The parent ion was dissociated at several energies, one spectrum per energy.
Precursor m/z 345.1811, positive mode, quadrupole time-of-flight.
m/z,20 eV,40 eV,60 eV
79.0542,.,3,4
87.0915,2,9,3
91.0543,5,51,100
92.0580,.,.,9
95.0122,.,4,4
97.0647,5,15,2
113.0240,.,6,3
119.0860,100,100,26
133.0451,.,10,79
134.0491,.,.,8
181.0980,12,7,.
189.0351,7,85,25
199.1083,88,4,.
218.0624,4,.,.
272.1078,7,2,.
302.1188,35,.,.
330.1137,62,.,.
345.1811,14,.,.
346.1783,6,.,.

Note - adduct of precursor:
[M+H]+
Formula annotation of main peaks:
199.1083 C9H15N2O3+; 181.0980 C9H13N2O2+; 119.0860 C9H11+; 97.0647 C6H9O+
What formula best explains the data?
C19H24N2O4
Candidate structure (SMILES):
CC(C)(C(=O)N1CCN(C(=O)C2(C(=O)O)CC2)CC1)c1ccccc1
